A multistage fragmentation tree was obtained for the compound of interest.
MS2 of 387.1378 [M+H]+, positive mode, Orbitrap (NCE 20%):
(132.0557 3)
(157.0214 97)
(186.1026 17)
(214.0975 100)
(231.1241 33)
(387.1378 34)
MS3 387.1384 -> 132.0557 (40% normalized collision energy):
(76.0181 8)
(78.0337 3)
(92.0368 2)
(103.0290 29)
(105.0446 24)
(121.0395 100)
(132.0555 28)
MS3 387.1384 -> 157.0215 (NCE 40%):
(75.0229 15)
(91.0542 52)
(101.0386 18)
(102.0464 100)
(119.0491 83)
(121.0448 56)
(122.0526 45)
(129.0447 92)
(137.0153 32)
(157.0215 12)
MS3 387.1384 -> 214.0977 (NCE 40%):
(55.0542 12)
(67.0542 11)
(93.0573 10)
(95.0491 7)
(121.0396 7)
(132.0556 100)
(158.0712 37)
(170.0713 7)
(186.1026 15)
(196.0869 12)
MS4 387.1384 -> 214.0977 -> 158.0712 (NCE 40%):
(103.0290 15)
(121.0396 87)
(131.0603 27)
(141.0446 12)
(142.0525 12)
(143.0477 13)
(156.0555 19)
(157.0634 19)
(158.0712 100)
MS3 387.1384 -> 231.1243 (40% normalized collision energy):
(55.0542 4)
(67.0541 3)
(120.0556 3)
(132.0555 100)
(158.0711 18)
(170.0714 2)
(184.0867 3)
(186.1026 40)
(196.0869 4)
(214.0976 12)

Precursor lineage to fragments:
C20H21ClFN4O+ -(C13H15ClFNO)-> C7H6N3+
C20H21ClFN4O+ -(C12H14N4O)-> C8H7ClF+
C20H21ClFN4O+ -(C8H9ClFN)-> C12H12N3O+ -(C3H4O)-> C9H8N3+
C20H21ClFN4O+ -(C8H6ClF)-> C12H15N4O+
What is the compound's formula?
C20H20ClFN4O
Canonical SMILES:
CC(NC(=O)C1CCN(c2ccc(C#N)cn2)CC1)c1ccc(Cl)c(F)c1
